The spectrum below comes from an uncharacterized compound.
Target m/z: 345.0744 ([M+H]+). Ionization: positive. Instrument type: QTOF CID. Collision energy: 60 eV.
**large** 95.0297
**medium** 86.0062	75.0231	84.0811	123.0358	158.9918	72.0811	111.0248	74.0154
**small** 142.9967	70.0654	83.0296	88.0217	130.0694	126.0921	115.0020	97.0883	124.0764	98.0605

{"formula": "C14H17FN2O3S2", "smiles": "O=C(C1CSCN1S(=O)(=O)c1ccccc1F)N1CCCC1", "name": "3-(2-fluorobenzenesulfonyl)-4-(pyrrolidine-1-carbonyl)-1,3-thiazolidine"}
